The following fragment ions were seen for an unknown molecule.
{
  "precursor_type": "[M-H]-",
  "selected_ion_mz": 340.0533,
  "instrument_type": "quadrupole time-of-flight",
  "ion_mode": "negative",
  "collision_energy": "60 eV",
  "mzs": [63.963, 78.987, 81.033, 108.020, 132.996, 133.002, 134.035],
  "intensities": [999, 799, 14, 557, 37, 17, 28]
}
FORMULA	C14H16ClN3O3S
RDBE	8
SMILES	CS(=O)(=O)CCC(=O)Nc1cnn(Cc2ccc(Cl)cc2)c1
